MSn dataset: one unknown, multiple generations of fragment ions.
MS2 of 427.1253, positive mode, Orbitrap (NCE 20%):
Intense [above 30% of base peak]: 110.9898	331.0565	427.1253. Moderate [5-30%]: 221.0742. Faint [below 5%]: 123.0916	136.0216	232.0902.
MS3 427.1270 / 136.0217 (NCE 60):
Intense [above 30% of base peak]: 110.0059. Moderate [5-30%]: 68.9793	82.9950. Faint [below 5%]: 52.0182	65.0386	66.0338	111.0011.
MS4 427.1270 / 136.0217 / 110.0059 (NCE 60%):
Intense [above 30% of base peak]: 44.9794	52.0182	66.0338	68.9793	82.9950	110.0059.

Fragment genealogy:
C21H23N4O2S2+, minus C14H17N3O2S gives C7H6NS+, minus C2H2 gives C5H4NS+
Q: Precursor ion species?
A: [M+H]+
Q: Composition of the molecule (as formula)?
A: C21H22N4O2S2
Q: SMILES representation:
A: c1cc(OCC)c2nc(N(CCn3nc(C)cc3C)C(=O)c3cccs3)sc2c1
